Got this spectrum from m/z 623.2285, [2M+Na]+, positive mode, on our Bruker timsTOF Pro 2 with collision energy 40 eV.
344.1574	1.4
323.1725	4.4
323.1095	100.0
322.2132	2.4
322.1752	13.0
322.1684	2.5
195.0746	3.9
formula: C13H15F3N4O
rdbe: 7
